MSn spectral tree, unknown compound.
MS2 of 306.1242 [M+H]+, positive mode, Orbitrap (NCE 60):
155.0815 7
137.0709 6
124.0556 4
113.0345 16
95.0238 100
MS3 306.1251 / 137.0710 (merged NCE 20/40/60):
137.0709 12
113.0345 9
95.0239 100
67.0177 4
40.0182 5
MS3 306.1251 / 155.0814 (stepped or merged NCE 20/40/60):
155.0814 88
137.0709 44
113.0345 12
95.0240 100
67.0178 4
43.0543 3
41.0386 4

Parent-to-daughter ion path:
C15H17FN3O3+, minus C8H8FNO2 gives C7H9N2O+
Which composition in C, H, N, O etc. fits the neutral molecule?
C15H16FN3O3
Any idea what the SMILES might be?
CC(C)n1ccc(C(=O)NC(C(=O)O)c2ccccc2F)n1
